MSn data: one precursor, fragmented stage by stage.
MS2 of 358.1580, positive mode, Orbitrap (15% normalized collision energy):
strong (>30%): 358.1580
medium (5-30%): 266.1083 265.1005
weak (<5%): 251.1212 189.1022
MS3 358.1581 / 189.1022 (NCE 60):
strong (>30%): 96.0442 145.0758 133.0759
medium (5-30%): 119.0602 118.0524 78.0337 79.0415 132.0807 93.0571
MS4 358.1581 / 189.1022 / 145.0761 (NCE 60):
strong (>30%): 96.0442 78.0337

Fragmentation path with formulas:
C19H24N3O2S+, minus C8H11NOS gives C11H13N2O+, minus C2H4O gives C9H9N2+
1. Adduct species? [M+H]+
2. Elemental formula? C19H23N3O2S
3. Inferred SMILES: O=S1(=Nc2ccccc2)CCC2(CC1)CN(c1ccccn1)CCO2
